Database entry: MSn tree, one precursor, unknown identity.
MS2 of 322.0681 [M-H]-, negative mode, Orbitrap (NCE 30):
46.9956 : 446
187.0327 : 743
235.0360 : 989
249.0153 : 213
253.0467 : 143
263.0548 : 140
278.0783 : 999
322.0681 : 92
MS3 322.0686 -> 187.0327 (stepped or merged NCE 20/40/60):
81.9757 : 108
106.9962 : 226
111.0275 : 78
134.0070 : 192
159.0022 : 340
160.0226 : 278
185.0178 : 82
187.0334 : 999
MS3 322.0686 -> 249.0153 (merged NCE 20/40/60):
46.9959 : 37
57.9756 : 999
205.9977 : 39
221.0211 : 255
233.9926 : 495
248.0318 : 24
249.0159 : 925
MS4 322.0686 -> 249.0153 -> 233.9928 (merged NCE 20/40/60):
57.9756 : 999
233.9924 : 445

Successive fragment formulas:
C14H16N3O2S2- -(C4H9NO2S)-> C10H7N2S-
C14H16N3O2S2- -(C3H7NO)-> C11H9N2OS2- -(CH3)-> C10H6N2OS2-
Based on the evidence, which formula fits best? C14H17N3O2S2
2D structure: CSc1nc(N(C)CC(=O)O)c2c3c(sc2n1)CCCC3
